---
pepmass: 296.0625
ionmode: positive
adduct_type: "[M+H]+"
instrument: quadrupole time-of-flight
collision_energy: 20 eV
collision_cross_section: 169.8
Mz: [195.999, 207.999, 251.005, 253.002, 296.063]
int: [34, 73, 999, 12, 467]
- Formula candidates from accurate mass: C10H17NO5S2 (+1.4 ppm), C13H14ClN3OS (+2.1 ppm), C11H5N9O2 (-4.7 ppm), C14H15ClNO2P (+7.9 ppm), C8H8F3N5O4 (+8.1 ppm); 53 CHNOPSFCl formulas within 10 ppm
- What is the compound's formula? C13H14ClN3OS
- Fragment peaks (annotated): 251.005 C11H8ClN2OS+, 207.999 C10H7ClNS+, 195.999 C9H7ClNS+
- Which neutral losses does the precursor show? C2H7N (dimethylamine or ethylamine) to 251.005
- Key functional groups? urea, benzene ring, thiazole, aryl chloride
- 2D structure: CN(C)C(=O)NCc1cnc(-c2ccc(Cl)cc2)s1
